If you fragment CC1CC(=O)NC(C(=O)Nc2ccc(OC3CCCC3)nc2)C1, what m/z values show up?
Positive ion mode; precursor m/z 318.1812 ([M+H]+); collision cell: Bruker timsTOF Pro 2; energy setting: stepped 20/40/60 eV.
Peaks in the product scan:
69.035 3 C4H5O+
93.046 5 C5H5N2+
111.056 25 C5H7N2O+
112.076 18 C6H10NO+
250.120 100 C12H16N3O3+
Ion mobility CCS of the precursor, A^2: 188.4
